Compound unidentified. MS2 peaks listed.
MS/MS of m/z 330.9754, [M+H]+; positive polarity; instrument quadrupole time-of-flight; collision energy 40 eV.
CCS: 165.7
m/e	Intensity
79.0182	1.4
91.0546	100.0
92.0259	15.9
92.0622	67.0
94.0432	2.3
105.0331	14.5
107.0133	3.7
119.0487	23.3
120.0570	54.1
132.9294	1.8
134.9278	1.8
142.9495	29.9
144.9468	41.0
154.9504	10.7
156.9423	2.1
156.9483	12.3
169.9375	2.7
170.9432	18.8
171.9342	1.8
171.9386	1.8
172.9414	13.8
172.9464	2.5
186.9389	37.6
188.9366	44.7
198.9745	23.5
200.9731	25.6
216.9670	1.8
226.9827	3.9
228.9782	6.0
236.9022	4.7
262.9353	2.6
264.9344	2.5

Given [M+H]+, one obtains M = 330.9754 - 1.0073 = 329.9681 Da.
The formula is C11H11BrN2O3S (+2.3 ppm, RDBE 7).
The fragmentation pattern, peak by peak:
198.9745 C8H8BrO+, loss of C3H4N2O2S
170.9432 C6H4BrO+, loss of C5H8N2O2S
142.9495 C5H4Br+, loss of C6H8N2O3S
120.0570 C8H8O+, loss of C3H4BrN2O2S
119.0487 C8H7O+, loss of C3H5BrN2O2S
92.0622 C7H8+, loss of C4H4BrN2O3S
91.0546 C7H7+, loss of C4H5BrN2O3S
In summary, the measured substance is CCOc1cc(S(=O)(=O)n2ccnc2)ccc1Br, of composition C11H11BrN2O3S.
